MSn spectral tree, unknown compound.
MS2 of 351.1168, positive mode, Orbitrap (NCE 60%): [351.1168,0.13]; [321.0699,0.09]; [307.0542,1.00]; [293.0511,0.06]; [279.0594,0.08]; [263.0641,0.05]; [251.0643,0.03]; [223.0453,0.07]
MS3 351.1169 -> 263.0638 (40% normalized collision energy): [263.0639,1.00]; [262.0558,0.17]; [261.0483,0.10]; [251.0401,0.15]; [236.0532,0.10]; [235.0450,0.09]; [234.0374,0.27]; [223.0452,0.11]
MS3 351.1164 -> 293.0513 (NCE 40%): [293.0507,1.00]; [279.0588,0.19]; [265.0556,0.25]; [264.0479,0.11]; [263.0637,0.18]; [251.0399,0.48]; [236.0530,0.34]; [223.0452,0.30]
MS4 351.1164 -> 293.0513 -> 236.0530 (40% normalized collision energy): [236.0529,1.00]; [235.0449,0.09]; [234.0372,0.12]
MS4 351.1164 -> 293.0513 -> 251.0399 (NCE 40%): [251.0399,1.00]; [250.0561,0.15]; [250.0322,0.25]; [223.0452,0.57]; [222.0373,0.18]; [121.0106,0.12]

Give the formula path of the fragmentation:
C20H19N2O2S+ -(C4H8O2)-> C16H11N2S+
ADDUCT	[M+H]+
FORMULA	C20H18N2O2S
SMILES	c1c(-c2nc3ccccc3s2)c(=O)oc2cc(N(CC)CC)ccc12
NAME	Coumarin 6
